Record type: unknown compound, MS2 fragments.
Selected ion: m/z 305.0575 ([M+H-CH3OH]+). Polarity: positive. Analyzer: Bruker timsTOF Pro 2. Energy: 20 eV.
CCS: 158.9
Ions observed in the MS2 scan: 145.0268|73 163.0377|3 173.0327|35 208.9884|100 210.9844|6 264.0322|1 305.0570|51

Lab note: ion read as [M+H-CH3OH]+, so M = 305.0575 + 31.0189 = 336.0764 Da.
107 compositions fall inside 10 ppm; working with C13H15F3N2O3S (+2.6 ppm; RDBE 6).
Main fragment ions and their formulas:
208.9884 C7H4F3O2S+, loss of C5H8N2
145.0268 C7H4F3+, loss of C5H8N2O2S
Interpreted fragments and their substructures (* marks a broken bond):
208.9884 *S(=O)(=O)c1cccc(C(F)(F)F)c1
145.0268 *c1cccc(C(F)(F)F)c1
Record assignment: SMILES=c1(C(F)(F)F)cccc(S(=O)(=O)N(CCC#N)CCOC)c1; formula=C13H15F3N2O3S
